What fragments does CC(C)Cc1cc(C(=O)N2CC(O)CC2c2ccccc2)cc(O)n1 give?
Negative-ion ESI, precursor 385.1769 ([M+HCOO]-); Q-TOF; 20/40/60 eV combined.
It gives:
MZ:
339.1710; 235.1091; 150.0905; 235.1311; 122.0961
intensity:
100; 28; 10; 5; 3
label:
C20H23N2O3-; C12H15N2O3-; C9H12NO-; -; C8H12N-
CCS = 272.0
